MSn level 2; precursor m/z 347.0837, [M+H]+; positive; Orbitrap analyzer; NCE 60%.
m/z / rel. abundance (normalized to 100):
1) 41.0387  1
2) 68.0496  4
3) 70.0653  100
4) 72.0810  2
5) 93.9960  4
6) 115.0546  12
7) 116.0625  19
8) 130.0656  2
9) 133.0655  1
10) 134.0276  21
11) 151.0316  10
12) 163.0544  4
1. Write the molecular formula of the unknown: C14H19ClN2O4S
2. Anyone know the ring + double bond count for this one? 6
3. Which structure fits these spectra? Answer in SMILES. O=C(O)C(CNS(=O)(=O)N1CCCC1)Cc1ccc(Cl)cc1
4. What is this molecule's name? 2-[(4-chlorophenyl)methyl]-3-[(pyrrolidine-1-sulfonyl)amino]propanoic acid
